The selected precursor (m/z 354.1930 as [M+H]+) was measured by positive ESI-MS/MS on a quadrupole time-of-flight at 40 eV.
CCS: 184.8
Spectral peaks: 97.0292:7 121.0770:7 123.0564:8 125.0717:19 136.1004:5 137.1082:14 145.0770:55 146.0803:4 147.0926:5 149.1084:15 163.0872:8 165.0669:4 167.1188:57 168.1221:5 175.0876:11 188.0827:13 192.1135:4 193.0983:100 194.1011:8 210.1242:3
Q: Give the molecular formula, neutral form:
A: C19H23N5O2
Q: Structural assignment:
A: CCn1ccnc1C1OCCC1C(=O)NCc1nc2cc(C)ccc2[nH]1
